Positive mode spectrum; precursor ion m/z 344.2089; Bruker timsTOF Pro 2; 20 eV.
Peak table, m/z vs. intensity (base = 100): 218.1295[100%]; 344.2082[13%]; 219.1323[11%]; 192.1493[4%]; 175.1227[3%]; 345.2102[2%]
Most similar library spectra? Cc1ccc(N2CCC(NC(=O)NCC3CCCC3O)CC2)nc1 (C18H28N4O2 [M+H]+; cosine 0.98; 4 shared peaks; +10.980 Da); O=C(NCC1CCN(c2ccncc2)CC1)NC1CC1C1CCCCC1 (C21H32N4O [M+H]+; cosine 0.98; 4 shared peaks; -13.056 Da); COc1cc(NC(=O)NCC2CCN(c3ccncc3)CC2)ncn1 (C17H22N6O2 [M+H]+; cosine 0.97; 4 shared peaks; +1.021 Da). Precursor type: [M+H]+. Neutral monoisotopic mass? 343.2008. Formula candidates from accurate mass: C12H31Cl2N7 (-0.5 ppm), C15H26FN5O3 (-1.0 ppm), C18H25N5O2 (+2.3 ppm), C15H29ClF3N3 (+4.1 ppm), C10H30ClN9S (-5.0 ppm); 28 CHNOPSFCl formulas within 10 ppm. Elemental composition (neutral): C18H25N5O2. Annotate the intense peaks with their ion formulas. 218.1295 C12H16N3O+, 192.1493 C11H18N3+, 175.1227 C11H15N2+. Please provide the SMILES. c1ccc(CN2CCC(NC(=O)NCc3c(C)noc3C)CC2)nc1.
